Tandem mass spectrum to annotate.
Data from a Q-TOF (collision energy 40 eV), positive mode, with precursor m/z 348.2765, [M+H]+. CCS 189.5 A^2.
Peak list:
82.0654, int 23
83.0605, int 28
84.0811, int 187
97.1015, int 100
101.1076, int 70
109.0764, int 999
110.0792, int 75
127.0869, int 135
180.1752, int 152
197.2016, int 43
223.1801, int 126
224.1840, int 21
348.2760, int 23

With [M+H]+ as the ion type, we get M = 348.2765 - 1.0073 = 347.2692.
Accurate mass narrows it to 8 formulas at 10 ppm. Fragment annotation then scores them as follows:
C16H34FN5O2 -1.2 ppm, 38%
C19H33N5O +2.1 ppm, 95%
C17H38N3O2P -2.7 ppm, 38%
C16H37N5OS -7.7 ppm, 38%
C19H38FNOS +9.8 ppm, 24%
Most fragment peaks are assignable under C19H33N5O, so it is kept (+2.1 ppm, RDBE 6).
With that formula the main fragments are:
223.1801 C13H23N2O+, loss of C6H11N3
197.2016 C12H25N2+, loss of C7H9N3O
180.1752 C12H22N+, loss of C7H12N4O
127.0869 C6H11N2O+, loss of C13H23N3
109.0764 C6H9N2+, loss of C13H25N3O
101.1076 C5H13N2+, loss of C14H21N3O
97.1015 C7H13+, loss of C12H21N5O
84.0811 C5H10N+, loss of C14H24N4O; tetrahydropyridinium (piperidine type)
Solution: 3-[1-(1-methyl-1H-pyrazol-4-yl)ethyl]-1-[1-(4-methylcyclohexyl)piperidin-4-yl]urea (C19H33N5O), SMILES CC1CCC(N2CCC(NC(=O)NC(C)c3cnn(C)c3)CC2)CC1.
